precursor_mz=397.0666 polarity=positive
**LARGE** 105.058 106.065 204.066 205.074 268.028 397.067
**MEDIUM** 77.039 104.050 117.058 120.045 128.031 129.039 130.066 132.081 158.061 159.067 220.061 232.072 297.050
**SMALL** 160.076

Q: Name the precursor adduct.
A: [M+H]+
Q: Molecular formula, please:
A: C17H14F2N2O5S
Q: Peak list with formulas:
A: 268.028 C11H10NO5S+; 106.065 C7H8N+; 105.058 C7H7N+
Q: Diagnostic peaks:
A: 77.039 = phenyl
Q: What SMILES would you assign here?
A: c1cc(S(=O)(=O)Nc2c(F)cccc2F)ccc1N1CC(C(=O)O)CC1=O
Q: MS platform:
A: Bruker timsTOF Pro 2
Q: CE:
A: stepped 20/40/60 eV
Q: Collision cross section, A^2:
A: 191.7
